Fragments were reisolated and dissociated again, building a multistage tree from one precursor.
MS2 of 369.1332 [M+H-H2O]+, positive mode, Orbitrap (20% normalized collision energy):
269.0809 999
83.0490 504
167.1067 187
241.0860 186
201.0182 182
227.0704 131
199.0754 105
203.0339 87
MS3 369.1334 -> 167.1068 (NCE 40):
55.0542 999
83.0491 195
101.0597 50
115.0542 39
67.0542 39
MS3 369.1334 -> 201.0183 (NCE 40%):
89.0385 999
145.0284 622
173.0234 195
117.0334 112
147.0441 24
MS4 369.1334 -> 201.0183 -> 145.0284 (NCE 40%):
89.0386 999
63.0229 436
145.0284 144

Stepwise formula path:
C21H21O6+ -(C11H6O4)-> C10H15O2+
C21H21O6+ -(C10H16O2)-> C11H5O4+ -(C2O2)-> C9H5O2+
{"formula": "C21H22O7", "class": "Coumarins and derivatives / Furanocoumarins", "smiles": "CC=C(C)C(=O)OC(C)(C)C(O)COc1c2occc2cc2ccc(=O)oc12"}
